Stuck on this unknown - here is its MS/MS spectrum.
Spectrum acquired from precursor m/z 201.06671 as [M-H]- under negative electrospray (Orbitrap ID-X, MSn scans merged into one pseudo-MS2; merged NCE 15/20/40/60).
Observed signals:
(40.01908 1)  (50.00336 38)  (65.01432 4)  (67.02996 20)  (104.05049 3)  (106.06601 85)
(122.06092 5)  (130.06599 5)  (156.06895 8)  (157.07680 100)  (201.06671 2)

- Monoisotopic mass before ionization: 202.0742
- Any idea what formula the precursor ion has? C11H9N2O2-
- Fragment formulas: 157.07680 C10H9N2-, 156.06895 C10H8N2-, 67.02996 C3H3N2-, 65.01432 C3HN2-, 50.00336 C3N-
- m/z 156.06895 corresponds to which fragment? C10H8N2-
- From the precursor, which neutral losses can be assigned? CO2 (carbon dioxide) to 157.07680
- Candidate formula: C11H10N2O2
- Equivalents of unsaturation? 8
- Functional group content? carboxylic acid, benzene ring, imidazole
- Can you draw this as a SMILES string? n1ccn(-c2ccc(C)cc2C(=O)O)c1
